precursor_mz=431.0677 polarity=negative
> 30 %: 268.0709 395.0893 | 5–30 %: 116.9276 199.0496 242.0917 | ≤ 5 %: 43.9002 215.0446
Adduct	[M+Cl]-
Formula	C20H17ClN4O3
Smiles	n1cc(=O)n(CC(=O)Nc2ccc(Cl)cc2)c2ccc(C(=O)NC3CC3)cc12
Instrument	Orbitrap ID-X
Collision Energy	NCE 20%
